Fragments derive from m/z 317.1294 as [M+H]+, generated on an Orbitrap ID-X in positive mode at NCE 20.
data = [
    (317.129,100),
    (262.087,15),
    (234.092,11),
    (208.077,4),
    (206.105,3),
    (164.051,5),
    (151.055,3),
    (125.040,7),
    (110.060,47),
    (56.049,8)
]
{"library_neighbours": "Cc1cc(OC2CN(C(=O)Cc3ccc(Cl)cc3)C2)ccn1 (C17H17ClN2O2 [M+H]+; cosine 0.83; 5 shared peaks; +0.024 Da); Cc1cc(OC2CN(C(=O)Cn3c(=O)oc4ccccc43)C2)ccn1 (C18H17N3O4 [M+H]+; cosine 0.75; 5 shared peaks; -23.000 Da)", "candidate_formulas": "C17H17FN2O3 (-0.6 ppm), C10H17FN8OS (-2.8 ppm), C10H14F2N8O2 (+4.3 ppm); 28 CHNOPSFCl formulas within 5 ppm", "formula": "C17H17FN2O3", "fragments": "208.077 C11H11FNO2+; 164.051 C9H7FNO+; 125.040 C7H6FO+; 110.060 C6H8NO+; 56.049 C3H6N+", "groups": "amide, benzene ring, pyridine, aryl fluoride", "smiles": "C1C(Oc2ccnc(C)c2)CN1C(=O)COc1ccc(F)cc1", "name": "2-(4-fluorophenoxy)-1-{3-[(2-methylpyridin-4-yl)oxy]azetidin-1-yl}ethan-1-one"}
